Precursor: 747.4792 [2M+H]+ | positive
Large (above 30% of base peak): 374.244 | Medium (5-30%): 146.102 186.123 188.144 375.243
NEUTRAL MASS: 373.2365
FORMULA: C21H31N3O3
FRAGMENTS: 374.244 C21H32N3O3+; 188.144 C13H18N+
SMILES: COCCN1CC(C(=O)NC2CCN(CCc3ccccc3)CC2)CC1=O
INSTRUMENT: Bruker timsTOF Pro 2
COLLISION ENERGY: 60 eV
CCS: 283.9
